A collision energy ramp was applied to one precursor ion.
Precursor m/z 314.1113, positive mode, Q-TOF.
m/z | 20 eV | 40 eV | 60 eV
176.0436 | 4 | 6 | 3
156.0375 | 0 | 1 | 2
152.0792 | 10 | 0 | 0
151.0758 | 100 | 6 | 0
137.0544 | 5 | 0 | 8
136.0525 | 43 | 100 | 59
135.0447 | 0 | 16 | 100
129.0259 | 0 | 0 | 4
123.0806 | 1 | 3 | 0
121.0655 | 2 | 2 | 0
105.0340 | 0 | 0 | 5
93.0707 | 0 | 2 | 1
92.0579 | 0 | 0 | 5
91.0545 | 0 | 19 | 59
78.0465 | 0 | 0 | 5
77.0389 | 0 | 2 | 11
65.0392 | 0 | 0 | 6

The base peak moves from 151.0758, C9H11O2+, at the lowest energy to 135.0447, C8H7O2+, at the highest.
{"adduct": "[M+H]+", "fragments": "151.0758 C9H11O2+, 135.0447 C8H7O2+, 91.0545 C7H7+, 77.0389 C6H5+", "formula": "C14H14F3N3O2", "smiles": "COc1cccc(CNc2nccc(C(F)(F)F)n2)c1OC"}
